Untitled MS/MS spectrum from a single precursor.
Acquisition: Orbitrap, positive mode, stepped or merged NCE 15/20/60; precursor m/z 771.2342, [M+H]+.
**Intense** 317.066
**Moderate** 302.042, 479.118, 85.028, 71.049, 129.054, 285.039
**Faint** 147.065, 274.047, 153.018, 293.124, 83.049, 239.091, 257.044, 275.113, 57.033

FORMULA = C34H42O20
NAME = Typhaneoside
SMILES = COc1cc(-c2oc3cc(O)cc(O)c3c(=O)c2OC2OC(COC3OC(C)C(O)C(O)C3O)C(O)C(O)C2OC2OC(C)C(O)C(O)C2O)ccc1O
